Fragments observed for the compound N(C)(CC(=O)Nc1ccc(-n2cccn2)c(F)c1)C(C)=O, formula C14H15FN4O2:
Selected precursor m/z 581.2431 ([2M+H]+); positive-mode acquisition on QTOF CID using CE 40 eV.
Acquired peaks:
86.0604   19
114.0555   100
178.0781   3
249.1150   3
291.1257   6
Ion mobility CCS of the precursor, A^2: 223.9
